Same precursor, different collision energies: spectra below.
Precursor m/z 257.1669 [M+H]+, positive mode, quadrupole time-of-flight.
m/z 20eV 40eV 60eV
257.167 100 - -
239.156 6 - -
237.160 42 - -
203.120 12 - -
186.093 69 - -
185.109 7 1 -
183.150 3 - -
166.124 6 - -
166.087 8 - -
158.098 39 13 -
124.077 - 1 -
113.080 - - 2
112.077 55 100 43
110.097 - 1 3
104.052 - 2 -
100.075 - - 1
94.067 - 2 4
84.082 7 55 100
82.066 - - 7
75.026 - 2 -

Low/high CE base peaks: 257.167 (C13H22FN2O2+) / 84.082 (C5H10N+).
What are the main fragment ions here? 237.160 C13H21N2O2+, 203.120 C9H16FN2O2+, 186.093 C9H13FNO2+, 158.098 C8H13FNO+, 112.077 C6H10NO+, 84.082 C5H10N+
State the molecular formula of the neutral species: C13H21FN2O2
Inferred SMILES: O=C(NCC1CC1)C1CCCN(C(=O)CCF)C1
Name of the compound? N-(cyclopropylmethyl)-1-(3-fluoropropanoyl)piperidine-3-carboxamide
